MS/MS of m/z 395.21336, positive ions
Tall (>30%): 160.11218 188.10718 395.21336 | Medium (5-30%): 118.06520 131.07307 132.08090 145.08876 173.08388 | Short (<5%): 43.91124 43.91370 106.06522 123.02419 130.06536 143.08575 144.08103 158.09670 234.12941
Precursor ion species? [M+H]+
What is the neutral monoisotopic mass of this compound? 394.2057
Possible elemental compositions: C25H31O2P (-0.2 ppm), C11H26F4N8O3 (-0.8 ppm), C24H27FN2O2 (+1.1 ppm), C12H30F3N6O3P (-2.1 ppm), C19H27F5N2O (+4.4 ppm); 35 CHNOPSFCl formulas within 5 ppm
What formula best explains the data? C24H27FN2O2
Compound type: Organooxygen compounds / Carbonyl compounds
Suggested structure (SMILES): CC1(C)C(=O)N(CCN2CCC(C(=O)c3ccc(F)cc3)CC2)c2ccccc21
Instrument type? Orbitrap ID-X
CE: NCE 20/45/60 merged
